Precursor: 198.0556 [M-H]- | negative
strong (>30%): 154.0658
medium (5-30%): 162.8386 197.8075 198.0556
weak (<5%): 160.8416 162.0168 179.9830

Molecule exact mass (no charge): 199.0633
Which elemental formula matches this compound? C12H9NO2
Which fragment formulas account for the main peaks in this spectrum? 154.0658 C11H8N-
Which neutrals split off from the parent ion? CO2 (carbon dioxide) to 154.0658
Which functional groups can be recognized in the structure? carboxylic acid, benzene ring, pyridine
Predicted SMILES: O=C(O)c1ccncc1-c1ccccc1
Give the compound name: 3-Phenylisonicotinic acid
MS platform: Orbitrap ID-X, MSn scans merged into one pseudo-MS2
Energy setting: NCE 15/20/40/60 merged
